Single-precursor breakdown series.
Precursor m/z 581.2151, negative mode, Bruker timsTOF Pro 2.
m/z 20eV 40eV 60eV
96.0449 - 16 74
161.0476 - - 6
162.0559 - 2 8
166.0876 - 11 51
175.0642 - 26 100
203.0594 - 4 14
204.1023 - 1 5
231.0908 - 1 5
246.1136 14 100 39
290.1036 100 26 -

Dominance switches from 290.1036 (C15H16NO5-) to 175.0642 (C10H9NO2-) across the collision energy range.
ADDUCT	[2M-H]-
FRAGMENTS	290.1036 C15H16NO5-, 246.1136 C14H16NO3-, 175.0642 C10H9NO2-, 166.0876 C9H12NO2-, 96.0449 C5H6NO-
FORMULA	C15H17NO5
SMILES	Cc1oc(C(C)C)cc1C(=O)NCc1ccc(C(=O)O)o1
